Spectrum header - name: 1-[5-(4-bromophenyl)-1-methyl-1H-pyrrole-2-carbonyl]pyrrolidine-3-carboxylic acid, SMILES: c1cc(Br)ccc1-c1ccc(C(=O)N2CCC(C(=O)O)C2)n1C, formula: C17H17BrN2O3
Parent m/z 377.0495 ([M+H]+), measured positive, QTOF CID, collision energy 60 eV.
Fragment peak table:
MAJOR: m/z 192.9651
MODERATE: m/z 261.9865	154.0655	114.0477
MINOR: m/z 155.0735	140.0489
Collision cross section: 183.4
